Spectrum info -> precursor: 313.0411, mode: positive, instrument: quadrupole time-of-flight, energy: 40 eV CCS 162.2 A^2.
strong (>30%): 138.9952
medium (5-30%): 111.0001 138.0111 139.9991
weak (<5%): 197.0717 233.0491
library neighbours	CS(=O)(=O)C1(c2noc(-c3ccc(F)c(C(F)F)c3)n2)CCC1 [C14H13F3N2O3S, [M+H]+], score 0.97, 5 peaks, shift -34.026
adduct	[M+H]+
candidate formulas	C13H13ClN2O3S (+0.9 ppm), C9H6F2N8OS (-4.8 ppm), C7H13Cl2F3N4O2 (-9.4 ppm); 90 CHNOPSFCl formulas within 10 ppm
formula	C13H13ClN2O3S
smiles	CS(=O)(=O)C1(c2noc(-c3ccccc3Cl)n2)CCC1
